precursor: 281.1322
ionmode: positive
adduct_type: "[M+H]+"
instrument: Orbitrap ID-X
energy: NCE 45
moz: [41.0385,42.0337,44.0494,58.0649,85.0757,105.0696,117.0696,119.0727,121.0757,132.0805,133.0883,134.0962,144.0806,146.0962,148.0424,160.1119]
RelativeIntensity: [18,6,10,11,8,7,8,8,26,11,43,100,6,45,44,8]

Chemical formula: C14H20N2O2S
Canonical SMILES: CN1CCN(S(=O)(=O)C2CC2)C(c2ccccc2)C1
